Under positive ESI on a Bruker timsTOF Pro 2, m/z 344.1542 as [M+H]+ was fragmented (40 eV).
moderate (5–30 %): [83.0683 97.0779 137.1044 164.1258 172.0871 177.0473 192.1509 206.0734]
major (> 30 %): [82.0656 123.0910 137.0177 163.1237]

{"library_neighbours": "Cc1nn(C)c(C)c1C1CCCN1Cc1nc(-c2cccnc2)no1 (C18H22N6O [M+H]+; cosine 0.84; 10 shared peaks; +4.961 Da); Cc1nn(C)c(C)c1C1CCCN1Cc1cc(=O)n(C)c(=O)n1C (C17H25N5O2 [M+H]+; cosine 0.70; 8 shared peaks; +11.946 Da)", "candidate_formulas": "C9H23ClFN9S (-0.1 ppm), C17H21N5OS (+0.7 ppm), C12H25NO10 (-2.7 ppm), C22H18FN3 (-4.5 ppm), C14H31ClNO2PS (-9.4 ppm); 50 CHNOPSFCl formulas within 10 ppm", "formula": "C17H21N5OS", "fragments": "163.1237 C10H15N2+; 137.0177 C6H5N2S+; 123.0910 C7H11N2+", "groups": "tertiary amine, pyrrolidine, thiophene, pyrazole", "smiles": "Cc1nn(C)c(C)c1C1CCCN1Cc1nc(-c2ccsc2)no1"}
